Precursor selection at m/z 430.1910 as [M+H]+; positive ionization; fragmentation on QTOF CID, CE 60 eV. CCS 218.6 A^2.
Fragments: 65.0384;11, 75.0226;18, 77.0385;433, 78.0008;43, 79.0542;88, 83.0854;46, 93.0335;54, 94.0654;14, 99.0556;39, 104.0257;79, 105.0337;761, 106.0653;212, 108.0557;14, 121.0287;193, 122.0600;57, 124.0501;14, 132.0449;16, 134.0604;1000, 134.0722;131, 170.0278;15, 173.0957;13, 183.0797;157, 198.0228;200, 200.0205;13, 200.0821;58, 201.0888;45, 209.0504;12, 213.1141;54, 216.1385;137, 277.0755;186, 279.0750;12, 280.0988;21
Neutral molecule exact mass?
429.1835
Molecular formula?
C21H27N5O3S
State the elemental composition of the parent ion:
C21H28N5O3S+
Structure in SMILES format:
Cc1cc(NC(=O)c2ccc(S(=O)(=O)N(C)C3CCCCC3)cc2)n(CCC#N)n1
